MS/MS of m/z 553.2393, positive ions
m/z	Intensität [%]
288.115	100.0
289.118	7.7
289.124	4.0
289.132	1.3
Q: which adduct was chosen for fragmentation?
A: [2M+Na]+
Q: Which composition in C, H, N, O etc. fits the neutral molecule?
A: C13H19N3OS
Q: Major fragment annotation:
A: 288.115 C13H19N3NaOS+
Q: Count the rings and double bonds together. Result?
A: 6
Q: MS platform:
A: Bruker timsTOF Pro 2
Q: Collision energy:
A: stepped 20/40/60 eV
Q: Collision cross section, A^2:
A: 231.3
